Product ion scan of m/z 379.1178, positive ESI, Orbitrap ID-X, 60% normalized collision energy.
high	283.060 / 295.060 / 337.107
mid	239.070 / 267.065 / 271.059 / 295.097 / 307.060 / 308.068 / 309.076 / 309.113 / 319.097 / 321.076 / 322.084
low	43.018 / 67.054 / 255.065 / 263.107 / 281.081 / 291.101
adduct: [M+H]+
precursor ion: C22H19O6+
fragments: 337.107 C20H17O5+; 295.060 C17H11O5+; 283.060 C16H11O5+
neutral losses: C2H2O (ketene) to 337.107
formula: C22H18O6
class: Phenylpropanoids and polyketides / Isoflavonoids
smiles: CC(=O)Oc1ccc(-c2coc3cc4c(c(O)c3c2=O)C=CC(C)(C)O4)cc1
name: Alpinumisoflavone acetate
